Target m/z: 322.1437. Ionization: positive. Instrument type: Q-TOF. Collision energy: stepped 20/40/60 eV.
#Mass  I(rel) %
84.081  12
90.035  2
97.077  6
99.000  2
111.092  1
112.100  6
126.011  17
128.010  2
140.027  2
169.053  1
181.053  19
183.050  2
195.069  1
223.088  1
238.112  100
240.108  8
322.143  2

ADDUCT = [M+H]+
FORMULA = C15H20ClN5O
GROUPS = tertiary amine; pyridine; piperazine; aryl chloride
NAME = 1-[(3-chloropyridin-4-yl)methyl]-4-[1-(3-methyl-1,2,4-oxadiazol-5-yl)ethyl]piperazine
SMILES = Cc1noc(C(C)N2CCN(Cc3ccncc3Cl)CC2)n1
